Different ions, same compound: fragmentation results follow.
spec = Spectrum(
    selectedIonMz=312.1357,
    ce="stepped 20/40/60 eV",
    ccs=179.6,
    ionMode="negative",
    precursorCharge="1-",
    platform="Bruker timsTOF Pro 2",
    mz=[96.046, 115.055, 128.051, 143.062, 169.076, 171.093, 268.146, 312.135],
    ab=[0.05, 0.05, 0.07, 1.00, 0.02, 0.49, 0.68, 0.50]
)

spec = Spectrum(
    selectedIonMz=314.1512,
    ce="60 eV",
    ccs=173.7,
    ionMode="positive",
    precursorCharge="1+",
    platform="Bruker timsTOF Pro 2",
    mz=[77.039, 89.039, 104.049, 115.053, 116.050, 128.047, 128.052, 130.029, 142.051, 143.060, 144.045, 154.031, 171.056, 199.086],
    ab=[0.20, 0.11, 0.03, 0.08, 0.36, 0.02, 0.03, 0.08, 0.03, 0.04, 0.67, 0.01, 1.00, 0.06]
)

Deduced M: 313.1430 from 312.1357 as [M-H]-, 313.1439 from 314.1512 as [M+H]+.
Neutral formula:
C17H19N3O3
Give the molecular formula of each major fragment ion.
from the [M-H]- precursor, 268.146 C16H18N3O-, 171.093 C11H11N2-, 143.062 C9H7N2-, 128.051 C9H6N-, 96.046 C5H6NO-
Structure, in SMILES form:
CCn1ncc(C(=O)N2CC(C)(C(=O)O)C2)c1-c1ccccc1
Which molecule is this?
1-(1-ethyl-5-phenyl-1H-pyrazole-4-carbonyl)-3-methylazetidine-3-carboxylic acid
